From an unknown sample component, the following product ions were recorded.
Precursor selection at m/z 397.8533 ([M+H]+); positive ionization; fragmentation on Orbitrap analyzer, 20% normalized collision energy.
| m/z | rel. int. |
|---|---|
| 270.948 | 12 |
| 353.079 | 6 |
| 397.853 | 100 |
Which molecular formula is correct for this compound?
C9H5I2NO
What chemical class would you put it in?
Quinolines and derivatives / Haloquinolines
Which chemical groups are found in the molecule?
phenol; benzene ring; pyridine
Annotated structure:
Oc1c(I)cc(I)c2cccnc12
Known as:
iodoquinol
